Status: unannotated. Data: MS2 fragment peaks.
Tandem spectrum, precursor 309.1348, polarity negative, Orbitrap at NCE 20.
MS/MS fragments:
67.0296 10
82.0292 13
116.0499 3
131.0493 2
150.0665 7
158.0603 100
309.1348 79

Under [M-H]-, neutral M equals 309.1348 + 1.0073 = 310.1421 Da.
There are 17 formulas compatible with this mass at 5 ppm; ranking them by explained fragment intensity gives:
C10H15FN10O +2.1 ppm, 100%
C17H18N4O2 -2.9 ppm, 100%
C8H20FN8O2P -3.3 ppm, 98%
C12H19ClN8 -0.1 ppm, 91%
Rather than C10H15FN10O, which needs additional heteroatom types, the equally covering C17H18N4O2 is selected (-2.9 ppm, RDBE 11).
Product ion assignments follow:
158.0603 C10H8NO-, loss of C7H9N3O
150.0665 C7H8N3O-, loss of C10H9NO
116.0499 C8H6N-, loss of C9H11N3O2
82.0292 C4H4NO-, loss of C13H13N3O
67.0296 C3H3N2-, loss of C14H14N2O2
On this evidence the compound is N-[3-(1H-imidazol-1-yl)propyl]-5-methyl-3-phenyl-1,2-oxazole-4-carboxamide (C17H18N4O2), SMILES Cc1onc(-c2ccccc2)c1C(=O)NCCCn1ccnc1.
